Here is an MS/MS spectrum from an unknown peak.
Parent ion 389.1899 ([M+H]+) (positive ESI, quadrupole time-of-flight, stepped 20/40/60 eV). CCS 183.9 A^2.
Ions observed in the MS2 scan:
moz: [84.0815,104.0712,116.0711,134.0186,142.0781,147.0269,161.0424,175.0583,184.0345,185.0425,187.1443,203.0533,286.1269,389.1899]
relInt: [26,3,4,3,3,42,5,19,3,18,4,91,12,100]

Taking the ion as [M+H]+, the neutral mass is 389.1899 - 1.0073 = 388.1826 Da.
Mass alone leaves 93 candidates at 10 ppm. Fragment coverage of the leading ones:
C15H27F3N2O6 +1.3 ppm, 99%
C21H28N2O3S +1.4 ppm, 100%
C13H24N8O6 +1.9 ppm, 100%
Coverage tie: C21H28N2O3S and C13H24N8O6. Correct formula C21H28N2O3S, mass error +1.4 ppm, RDBE 9.
So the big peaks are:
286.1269 C17H20NOS+, loss of C4H9NO2
203.0533 C12H11OS+, loss of C9H18N2O2
187.1443 C9H19N2O2+, loss of C12H10OS
185.0425 C12H9S+, loss of C9H20N2O3
175.0583 C11H11S+, loss of C10H18N2O3
161.0424 C10H9S+, loss of C11H20N2O3
147.0269 C9H7S+, loss of C12H22N2O3
116.0711 C5H10NO2+, loss of C16H19NOS
84.0815 C5H10N+, loss of C16H19NO3S; tetrahydropyridinium (piperidine type)
Parts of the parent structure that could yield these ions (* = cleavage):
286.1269 *C1CCN(C(=O)CCCc2csc3ccccc23)CC1
203.0533 *C(=O)CCCc1csc2ccccc12
187.1443 *N1CCC(N(CC)CC(=O)O)CC1
175.0583 *CCCc1csc2ccccc12
Best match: 2-({1-[4-(1-benzothiophen-3-yl)butanoyl]piperidin-4-yl}(ethyl)amino)acetic acid (C21H28N2O3S), SMILES CCN(CC(=O)O)C1CCN(C(=O)CCCc2csc3ccccc23)CC1
